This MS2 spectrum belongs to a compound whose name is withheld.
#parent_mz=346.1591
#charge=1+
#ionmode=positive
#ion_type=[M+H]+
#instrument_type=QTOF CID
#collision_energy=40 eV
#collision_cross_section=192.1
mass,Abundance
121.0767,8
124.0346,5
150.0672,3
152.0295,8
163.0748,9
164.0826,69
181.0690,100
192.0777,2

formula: C18H23N3O2S
smiles: CCCc1sc(C(=O)N2CCc3nn(C)c(=O)cc3C2)cc1CC
name: 6-(4-ethyl-5-propylthiophene-2-carbonyl)-2-methyl-2H,3H,5H,6H,7H,8H-pyrido[4,3-c]pyridazin-3-one
